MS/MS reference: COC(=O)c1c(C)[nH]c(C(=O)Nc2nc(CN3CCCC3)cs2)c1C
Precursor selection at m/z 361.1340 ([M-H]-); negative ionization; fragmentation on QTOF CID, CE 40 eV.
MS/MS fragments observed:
strong (>30%): 152.0716 111.0021 182.0757 112.0102
medium (5-30%): 97.9946 137.0484 92.0493
weak (<5%): 177.0663 113.0176 93.0587
